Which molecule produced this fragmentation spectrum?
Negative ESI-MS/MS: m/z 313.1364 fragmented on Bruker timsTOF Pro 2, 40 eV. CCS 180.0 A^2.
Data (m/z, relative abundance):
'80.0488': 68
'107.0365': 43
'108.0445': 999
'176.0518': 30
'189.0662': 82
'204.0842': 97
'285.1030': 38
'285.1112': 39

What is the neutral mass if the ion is [M-H]-? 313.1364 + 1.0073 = 314.1437 Da.
A 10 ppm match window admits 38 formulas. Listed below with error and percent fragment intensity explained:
C11H19FN8S -0.2 ppm, 97%
C15H20F2N2O3 -1.7 ppm, 97%
C18H19FN2O2 +2.0 ppm, 97%
C11H16F2N8O +6.9 ppm, 97%
Fragment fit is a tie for C18H19FN2O2 and C11H19FN8S. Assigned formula C18H19FN2O2 (+2.0 ppm, RDBE 10).
Fragment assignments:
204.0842 C12H11FNO-, loss of C6H7NO
189.0662 C10H9N2O2-, loss of C8H9F
108.0445 C6H6NO-, loss of C12H12FNO
107.0365 C6H5NO-, loss of C12H13FNO
80.0488 C5H6N-, loss of C13H12FNO2
Likely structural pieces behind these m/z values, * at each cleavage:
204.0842 *C(=O)NCC1(c2ccc(F)cc2)CCC1
108.0445 *c1ccc(=O)n(C)c1
107.0365 *c1ccc(=O)n(C)c1
80.0488 *NCC1(*)CCC1
The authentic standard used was N-{[1-(4-fluorophenyl)cyclobutyl]methyl}-1-methyl-6-oxo-1,6-dihydropyridine-3-carboxamide, C18H19FN2O2, SMILES O=C(NCC1(c2ccc(F)cc2)CCC1)c1ccc(=O)n(C)c1.
